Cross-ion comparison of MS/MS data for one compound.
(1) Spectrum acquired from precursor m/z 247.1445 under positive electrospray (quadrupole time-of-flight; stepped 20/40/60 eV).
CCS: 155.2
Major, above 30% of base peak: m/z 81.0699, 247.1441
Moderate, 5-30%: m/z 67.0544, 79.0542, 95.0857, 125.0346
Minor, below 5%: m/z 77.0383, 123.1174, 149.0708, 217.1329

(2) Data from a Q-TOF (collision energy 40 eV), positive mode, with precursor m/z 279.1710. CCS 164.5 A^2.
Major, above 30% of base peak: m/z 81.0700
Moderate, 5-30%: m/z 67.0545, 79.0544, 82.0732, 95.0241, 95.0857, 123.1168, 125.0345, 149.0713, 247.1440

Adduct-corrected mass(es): 278.1634 from 247.1445 as [M+H-CH3OH]+; 278.1637 from 279.1710 as [M+H]+.
Q: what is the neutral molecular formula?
C15H22N2O3
Annotate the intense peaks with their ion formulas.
from the [M+H]+ precursor, 247.1440 C14H19N2O2+; 95.0857 C7H11+; 81.0700 C6H9+; 79.0544 C6H7+; 67.0545 C5H7+
Inferred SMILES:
COCc1nocc1C(=O)N1CCCC1C1CCCC1
